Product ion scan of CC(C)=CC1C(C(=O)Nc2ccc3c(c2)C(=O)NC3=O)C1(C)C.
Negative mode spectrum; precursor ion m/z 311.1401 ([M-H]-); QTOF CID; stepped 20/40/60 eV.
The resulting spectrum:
mz,intensity
311.141,100
161.036,94
117.046,8
188.023,6
145.017,3
160.028,3
